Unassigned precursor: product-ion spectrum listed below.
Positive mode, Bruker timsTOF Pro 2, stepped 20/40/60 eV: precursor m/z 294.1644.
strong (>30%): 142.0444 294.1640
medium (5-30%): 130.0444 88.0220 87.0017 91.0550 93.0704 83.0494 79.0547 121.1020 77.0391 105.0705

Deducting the [M+H]+ adduct from the precursor gives 294.1644 - 1.0073 = 293.1571 Da.
18 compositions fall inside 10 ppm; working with C15H23N3OS (+3.2 ppm; RDBE 6).
How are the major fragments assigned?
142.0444 C5H8N3S+, loss of C10H16O
130.0444 C4H8N3S+, loss of C11H16O
121.1020 C9H13+, loss of C6H11N3OS
93.0704 C7H9+, loss of C8H15N3OS
91.0550 C7H7+, loss of C8H17N3OS
87.0017 C2H3N2S+, loss of C13H21NO
83.0494 C5H7O+, loss of C10H17N3S
79.0547 C6H7+, loss of C9H17N3OS
77.0391 C6H5+, loss of C9H19N3OS
Fragment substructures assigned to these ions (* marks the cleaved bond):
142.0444 *CN(*)c1nc(CC)ns1
130.0444 *N(*)c1nc(CC)ns1
87.0017 *c1nsc(*)n1
83.0494 *C1CCOCC1
It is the C15H23N3OS compound drawn as CCc1nsc(N2CC3(CCC3)C2C2CCOCC2)n1.
